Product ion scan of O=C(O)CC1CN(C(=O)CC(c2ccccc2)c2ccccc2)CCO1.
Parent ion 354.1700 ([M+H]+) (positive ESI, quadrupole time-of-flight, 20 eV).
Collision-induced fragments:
M/Z: 86.061 128.071 146.082 167.087 172.061 354.171
Relative: 2 36 89 99 2 100
CCS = 184.3
